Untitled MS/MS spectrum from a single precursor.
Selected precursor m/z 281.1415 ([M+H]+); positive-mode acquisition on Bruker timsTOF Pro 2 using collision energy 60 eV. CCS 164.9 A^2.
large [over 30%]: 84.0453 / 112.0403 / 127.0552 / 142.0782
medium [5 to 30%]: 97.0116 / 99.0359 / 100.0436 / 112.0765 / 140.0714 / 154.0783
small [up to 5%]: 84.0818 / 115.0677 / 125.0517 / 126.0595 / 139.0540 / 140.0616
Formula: C13H17FN4O2
Smiles: CCc1ncnc(NCCCN2C(=O)CCC2=O)c1F
